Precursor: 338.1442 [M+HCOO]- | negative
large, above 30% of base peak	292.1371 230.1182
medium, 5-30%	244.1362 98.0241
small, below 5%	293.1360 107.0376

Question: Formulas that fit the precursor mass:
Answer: C13H22ClF2N3 (-3.5 ppm), C16H23NO2S (+3.6 ppm), C13H21F2NO4 (+7.3 ppm), C13H27NO2S2 (-7.9 ppm), C11H21F2N5S (-8.8 ppm); 15 CHNOPSFCl formulas within 10 ppm
Question: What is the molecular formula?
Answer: C16H23NO2S
Question: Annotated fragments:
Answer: 292.1371 C16H22NO2S-; 230.1182 C14H16NO2-; 98.0241 C4H4NO2-
Question: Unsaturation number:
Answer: 6
Question: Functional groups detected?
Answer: amide; alcohol; thioether; benzene ring
Question: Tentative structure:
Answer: CSCC(C)(O)CNC(=O)C1CCCc2ccccc21
Question: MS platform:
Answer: Bruker timsTOF Pro 2
Question: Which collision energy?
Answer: stepped 20/40/60 eV
Question: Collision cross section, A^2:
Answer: 180.9
